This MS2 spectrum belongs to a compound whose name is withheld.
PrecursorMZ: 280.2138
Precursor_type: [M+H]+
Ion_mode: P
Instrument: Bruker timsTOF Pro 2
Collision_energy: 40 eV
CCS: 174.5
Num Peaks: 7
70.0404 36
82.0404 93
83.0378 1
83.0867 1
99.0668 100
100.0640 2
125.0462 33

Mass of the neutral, [M+H]+ basis: 280.2138 - 1.0073 = 279.2065 Da
Mass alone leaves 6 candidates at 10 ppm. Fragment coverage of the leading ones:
C14H25N5O +2.2 ppm, 100%
C12H30N3O2P -3.7 ppm, 52%
C13H29NO5 +7.0 ppm, 13%
Fragment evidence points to C14H25N5O; deviation +2.2 ppm, 5 rings plus double bonds.
Fragment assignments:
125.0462 C4H5N4O+, loss of C10H21N
99.0668 C3H7N4+, loss of C11H19NO
82.0404 C3H4N3+, loss of C11H22N2O
70.0404 C2H4N3+, loss of C12H22N2O
Which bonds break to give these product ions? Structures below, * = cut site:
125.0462 *C(=O)NCc1ncnn1*
99.0668 *NCc1ncnn1*
82.0404 *Cc1ncnn1*
70.0404 *c1ncnn1*
Compound: CC1(CCNC(=O)NCc2ncnn2C(C)(C)C)CC1; Formula: C14H25N5O
